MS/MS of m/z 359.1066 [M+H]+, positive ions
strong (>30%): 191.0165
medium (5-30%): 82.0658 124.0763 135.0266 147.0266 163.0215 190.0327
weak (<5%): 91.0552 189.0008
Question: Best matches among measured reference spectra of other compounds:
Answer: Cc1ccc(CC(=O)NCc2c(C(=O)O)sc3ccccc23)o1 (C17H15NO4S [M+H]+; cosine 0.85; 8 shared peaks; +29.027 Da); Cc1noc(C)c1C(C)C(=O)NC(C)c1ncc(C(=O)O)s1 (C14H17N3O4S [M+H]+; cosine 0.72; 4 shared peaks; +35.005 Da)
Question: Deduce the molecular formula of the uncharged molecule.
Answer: C18H18N2O4S
Question: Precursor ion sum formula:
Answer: C18H19N2O4S+
Question: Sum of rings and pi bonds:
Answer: 11
Question: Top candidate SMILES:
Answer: Cc1noc(C)c1C(C)C(=O)NCc1c(C(=O)O)sc2ccccc12
Question: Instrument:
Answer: Bruker timsTOF Pro 2
Question: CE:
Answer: 40 eV
Question: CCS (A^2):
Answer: 179.0
